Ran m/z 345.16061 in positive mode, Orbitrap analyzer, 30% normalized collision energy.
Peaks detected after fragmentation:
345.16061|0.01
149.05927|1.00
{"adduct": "[M+H]+", "formula": "C19H21FN2O3", "fragments": "149.05927 C9H9O2+", "groups": "tertiary amine; benzene ring; pyridine; pyrrolidine; aryl fluoride", "smiles": "C1CN(Cc2ccc3c(c2)OCCO3)CC1COc1ccc(F)cn1"}
